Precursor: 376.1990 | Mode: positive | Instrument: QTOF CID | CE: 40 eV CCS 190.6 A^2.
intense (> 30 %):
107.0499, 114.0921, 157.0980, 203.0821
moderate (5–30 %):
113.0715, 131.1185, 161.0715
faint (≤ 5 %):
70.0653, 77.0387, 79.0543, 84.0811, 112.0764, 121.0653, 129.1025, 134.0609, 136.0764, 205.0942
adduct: [M+H]+
formula: C18H25N5O4
fragments: 203.0821 C11H11N2O2+; 161.0715 C9H9N2O+; 157.0980 C7H13N2O2+; 136.0764 C8H10NO+; 131.1185 C6H15N2O+; 114.0921 C6H12NO+; 113.0715 C5H9N2O+; 107.0499 C7H7O+
rdbe: 9
smiles: COc1ccccc1C(NC(=O)NCCN1CCOCC1)c1noc(C)n1
name: 3-[(2-methoxyphenyl)(5-methyl-1,2,4-oxadiazol-3-yl)methyl]-1-[2-(morpholin-4-yl)ethyl]urea
